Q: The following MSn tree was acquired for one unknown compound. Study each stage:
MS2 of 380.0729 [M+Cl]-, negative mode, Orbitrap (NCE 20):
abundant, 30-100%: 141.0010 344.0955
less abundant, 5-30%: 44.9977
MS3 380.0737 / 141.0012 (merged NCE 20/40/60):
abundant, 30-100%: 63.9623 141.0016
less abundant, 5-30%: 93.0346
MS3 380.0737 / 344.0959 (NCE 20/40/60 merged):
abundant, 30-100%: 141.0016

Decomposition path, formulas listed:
C18H19ClNO4S-, minus C12H14ClNO2 gives C6H5O2S-
C18H19ClNO4S-, minus ClH gives C18H18NO4S-
formula	C18H19NO4S
smiles	CC(=O)c1cccc(NC(=O)CCCS(=O)(=O)c2ccccc2)c1
